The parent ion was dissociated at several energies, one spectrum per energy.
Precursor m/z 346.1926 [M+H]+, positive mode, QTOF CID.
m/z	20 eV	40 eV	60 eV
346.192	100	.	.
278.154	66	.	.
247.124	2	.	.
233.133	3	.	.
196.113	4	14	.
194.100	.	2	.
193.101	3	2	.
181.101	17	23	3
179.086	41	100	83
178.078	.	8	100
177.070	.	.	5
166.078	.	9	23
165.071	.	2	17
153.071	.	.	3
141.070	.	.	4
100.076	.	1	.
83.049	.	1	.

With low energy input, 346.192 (C22H24N3O+) is the prominent product ion; with high energy input, 178.078 (C14H10+) is.
Q: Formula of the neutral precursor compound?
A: C22H23N3O
Q: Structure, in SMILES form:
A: O=C(NCc1ccccc1-c1ccc(Cn2ccnc2)cc1)C1CCC1
Q: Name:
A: N-({4'-[(1H-imidazol-1-yl)methyl]-[1,1'-biphenyl]-2-yl}methyl)cyclobutanecarboxamide
